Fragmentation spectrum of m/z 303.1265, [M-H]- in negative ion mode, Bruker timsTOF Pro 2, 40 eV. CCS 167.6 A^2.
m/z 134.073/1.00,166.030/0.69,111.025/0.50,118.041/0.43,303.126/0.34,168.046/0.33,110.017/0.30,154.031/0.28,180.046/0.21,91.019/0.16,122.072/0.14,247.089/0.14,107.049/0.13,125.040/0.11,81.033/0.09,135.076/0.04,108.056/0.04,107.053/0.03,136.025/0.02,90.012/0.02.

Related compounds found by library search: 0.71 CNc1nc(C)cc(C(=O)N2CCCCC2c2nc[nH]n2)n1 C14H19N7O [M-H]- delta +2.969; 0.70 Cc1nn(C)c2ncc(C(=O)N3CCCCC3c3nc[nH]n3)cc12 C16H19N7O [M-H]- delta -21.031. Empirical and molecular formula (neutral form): C15H17FN4O2. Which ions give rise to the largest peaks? 134.073 C7H8N3-, 118.041 C6H4N3-, 111.025 C6H4FO-. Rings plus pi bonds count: 9. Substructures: amide, methoxy, benzene ring, piperidine, aryl fluoride. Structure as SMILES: COc1cc(C(=O)N2CCCCC2c2nc[nH]n2)ccc1F.
